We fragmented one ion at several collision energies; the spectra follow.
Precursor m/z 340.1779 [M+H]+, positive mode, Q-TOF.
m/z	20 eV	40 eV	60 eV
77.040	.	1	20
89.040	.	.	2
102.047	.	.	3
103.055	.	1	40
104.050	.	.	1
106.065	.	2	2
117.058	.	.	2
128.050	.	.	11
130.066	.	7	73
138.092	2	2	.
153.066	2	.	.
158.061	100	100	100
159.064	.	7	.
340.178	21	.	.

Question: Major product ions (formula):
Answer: 158.061 C10H8NO+; 130.066 C9H8N+; 128.050 C9H6N+; 77.040 C6H5+
Question: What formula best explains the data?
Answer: C18H21N5O2
Question: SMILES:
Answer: COCCn1nnc2c1CCN(C(=O)c1cn(C)c3ccccc13)C2
